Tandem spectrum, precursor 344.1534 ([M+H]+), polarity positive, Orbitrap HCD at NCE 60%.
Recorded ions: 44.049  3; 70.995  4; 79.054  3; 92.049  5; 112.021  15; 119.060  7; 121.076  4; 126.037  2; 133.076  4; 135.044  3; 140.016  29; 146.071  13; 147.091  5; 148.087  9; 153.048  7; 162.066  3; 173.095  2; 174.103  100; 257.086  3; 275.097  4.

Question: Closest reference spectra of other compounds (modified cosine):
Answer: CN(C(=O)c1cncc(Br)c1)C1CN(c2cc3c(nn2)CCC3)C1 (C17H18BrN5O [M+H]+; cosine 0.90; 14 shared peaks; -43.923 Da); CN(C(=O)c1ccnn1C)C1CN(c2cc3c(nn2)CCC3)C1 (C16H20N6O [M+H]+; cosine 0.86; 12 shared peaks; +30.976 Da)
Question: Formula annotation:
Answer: C17H21N5OS
Question: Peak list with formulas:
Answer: 174.103 C10H12N3+, 153.048 C7H9N2S+, 148.087 C8H10N3+, 147.091 C9H11N2+, 146.071 C8H8N3+, 140.016 C6H6NOS+, 119.060 C7H7N2+, 112.021 C5H6NS+
Question: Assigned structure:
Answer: Cc1nc(C)c(C(=O)N(C)C2CN(c3cc4c(nn3)CCC4)C2)s1
